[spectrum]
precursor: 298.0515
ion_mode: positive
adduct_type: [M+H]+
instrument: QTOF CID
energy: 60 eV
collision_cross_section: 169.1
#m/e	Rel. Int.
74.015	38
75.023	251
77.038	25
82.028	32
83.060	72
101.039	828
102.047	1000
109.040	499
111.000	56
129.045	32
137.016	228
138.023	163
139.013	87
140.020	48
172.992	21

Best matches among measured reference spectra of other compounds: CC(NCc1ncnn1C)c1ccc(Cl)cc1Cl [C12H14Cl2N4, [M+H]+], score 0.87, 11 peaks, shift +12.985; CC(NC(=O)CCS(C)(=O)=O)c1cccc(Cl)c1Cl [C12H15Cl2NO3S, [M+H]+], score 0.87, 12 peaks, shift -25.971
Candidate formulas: C11H11F4NO2S (-1.5 ppm), C9H16NO6PS (+2.1 ppm), C13H13Cl2N3O (+2.2 ppm), C9H5F6N5 (-2.3 ppm), C14H8ClN5O (+8.4 ppm); 58 CHNOPSFCl formulas within 10 ppm
Molecular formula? C13H13Cl2N3O
Moieties: amide, benzene ring, pyrazole, aryl chloride
SMILES: Clc1cc(C(C)NC(=O)c2cnn(C)c2)ccc1Cl
